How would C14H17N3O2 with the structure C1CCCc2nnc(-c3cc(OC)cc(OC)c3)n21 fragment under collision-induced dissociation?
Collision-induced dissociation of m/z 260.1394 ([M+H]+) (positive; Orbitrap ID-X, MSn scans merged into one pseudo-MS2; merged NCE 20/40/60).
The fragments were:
strong (>30%): 164.0705 202.0975 [C11H12N3O+] 260.1393 [C14H18N3O2+]
medium (5-30%): 55.0291 106.0287 178.0611 190.0862 219.1003 [C11H13N3O2+]
